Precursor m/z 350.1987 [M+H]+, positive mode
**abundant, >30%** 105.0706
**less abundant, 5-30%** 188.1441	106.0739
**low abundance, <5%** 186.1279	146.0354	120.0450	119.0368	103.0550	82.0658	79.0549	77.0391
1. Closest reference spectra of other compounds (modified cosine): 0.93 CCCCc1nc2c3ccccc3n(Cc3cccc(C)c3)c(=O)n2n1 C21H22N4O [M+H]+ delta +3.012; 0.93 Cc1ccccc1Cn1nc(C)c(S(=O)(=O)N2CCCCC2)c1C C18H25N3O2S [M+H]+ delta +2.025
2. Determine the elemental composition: C20H23N5O
3. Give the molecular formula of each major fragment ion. 188.1441 C13H18N+, 105.0706 C8H9+, 82.0658 C5H8N+, 79.0549 C6H7+
4. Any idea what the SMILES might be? Cc1cccc(CN2CCC(NC(=O)c3cccc4nn[nH]c34)CC2)c1
5. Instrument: Bruker timsTOF Pro 2
6. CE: 40 eV
